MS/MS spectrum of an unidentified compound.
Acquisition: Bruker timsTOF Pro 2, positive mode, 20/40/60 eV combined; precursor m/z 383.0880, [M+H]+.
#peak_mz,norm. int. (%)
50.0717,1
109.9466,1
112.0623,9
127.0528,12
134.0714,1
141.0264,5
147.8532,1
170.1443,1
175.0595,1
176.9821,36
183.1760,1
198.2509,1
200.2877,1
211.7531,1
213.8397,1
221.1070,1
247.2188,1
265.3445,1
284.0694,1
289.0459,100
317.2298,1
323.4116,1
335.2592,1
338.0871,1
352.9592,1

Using [M+H]+, the arithmetic 383.0880 - 1.0073 gives 382.0807 Da for M.
Formula: C17H16F2N2O4S, +2.2 ppm, RDBE 10 (one of 190 candidates at 10 ppm).
Working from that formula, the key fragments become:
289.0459 C11H11F2N2O3S+, loss of C6H6O
176.9821 C6H3F2O2S+, loss of C11H14N2O2
112.0623 C5H8N2O+, loss of C12H9F2O3S
Cleaved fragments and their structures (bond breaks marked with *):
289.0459 *C(=O)N1CCN(S(=O)(=O)c2c(F)cccc2F)CC1
176.9821 *S(=O)(=O)c1c(F)cccc1F
112.0623 *C(=O)N1CCN(*)CC1
Compound: phenyl 4-(2,6-difluorobenzenesulfonyl)piperazine-1-carboxylate. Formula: C17H16F2N2O4S. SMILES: O=C(Oc1ccccc1)N1CCN(S(=O)(=O)c2c(F)cccc2F)CC1.
